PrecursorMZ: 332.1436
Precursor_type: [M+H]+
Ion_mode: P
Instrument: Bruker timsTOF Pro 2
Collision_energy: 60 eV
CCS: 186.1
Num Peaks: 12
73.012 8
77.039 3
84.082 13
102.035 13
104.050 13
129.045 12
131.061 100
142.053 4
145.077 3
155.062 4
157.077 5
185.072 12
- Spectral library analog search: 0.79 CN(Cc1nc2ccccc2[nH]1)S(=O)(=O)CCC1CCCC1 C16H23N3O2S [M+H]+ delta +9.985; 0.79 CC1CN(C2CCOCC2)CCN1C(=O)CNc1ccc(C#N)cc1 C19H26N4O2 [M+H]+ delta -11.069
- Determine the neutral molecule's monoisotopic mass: 331.1354
- Which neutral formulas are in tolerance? C17H21N3O2S (+2.6 ppm), C14H25ClF3NS (+4.5 ppm), C14H22F5NS (-9.0 ppm), C22H21NS (-9.5 ppm); 55 CHNOPSFCl formulas within 10 ppm
- what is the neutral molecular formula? C17H21N3O2S
- Which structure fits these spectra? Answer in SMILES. CC1CN(C2CCN(c3ccc(C#N)cc3)C2=O)CC(C)S1=O
